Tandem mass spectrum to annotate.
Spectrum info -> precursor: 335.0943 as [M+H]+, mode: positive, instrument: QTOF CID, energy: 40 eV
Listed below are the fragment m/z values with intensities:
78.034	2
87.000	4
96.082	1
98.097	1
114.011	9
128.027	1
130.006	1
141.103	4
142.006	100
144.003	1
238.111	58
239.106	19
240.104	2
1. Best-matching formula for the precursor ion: C12H20ClN4O3S+
2. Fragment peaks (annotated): 238.111 C12H17ClN3+; 142.006 C6H5ClNO+; 141.103 C7H13N2O+; 114.011 C5H5ClN+
3. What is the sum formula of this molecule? C12H19ClN4O3S
4. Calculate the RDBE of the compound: 5
5. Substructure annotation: amide; sulfonamide; piperidine; aryl chloride
6. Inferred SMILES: Cn1cc(Cl)cc1C(=O)N1CCCCC1CNS(N)(=O)=O
